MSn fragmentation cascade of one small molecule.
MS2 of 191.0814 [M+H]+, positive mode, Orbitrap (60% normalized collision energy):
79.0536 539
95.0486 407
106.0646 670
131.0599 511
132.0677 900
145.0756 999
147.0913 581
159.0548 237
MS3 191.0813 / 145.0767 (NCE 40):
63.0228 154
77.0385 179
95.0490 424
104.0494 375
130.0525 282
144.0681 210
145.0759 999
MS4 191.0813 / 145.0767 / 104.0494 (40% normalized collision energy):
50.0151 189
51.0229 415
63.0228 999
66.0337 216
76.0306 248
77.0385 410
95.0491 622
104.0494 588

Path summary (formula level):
C10H11N2O2+, minus CH2O2 gives C9H9N2+, minus C2H3N gives C7H6N+
Formula	C10H10N2O2
Smiles	Cc1nc2ccc(C(=O)O)cc2n1C
